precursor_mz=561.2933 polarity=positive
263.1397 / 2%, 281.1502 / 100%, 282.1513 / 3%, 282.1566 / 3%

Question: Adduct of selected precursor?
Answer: [2M+H]+
Question: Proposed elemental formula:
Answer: C14H20N2O4
Question: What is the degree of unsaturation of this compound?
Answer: 6
Question: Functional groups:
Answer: carboxylic acid; amide
Question: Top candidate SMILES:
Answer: Cn1cccc1C(=O)N(CCC(=O)O)CC1CCCO1
Question: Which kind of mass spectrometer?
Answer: Bruker timsTOF Pro 2
Question: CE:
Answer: 20 eV
Question: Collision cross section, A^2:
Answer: 224.4
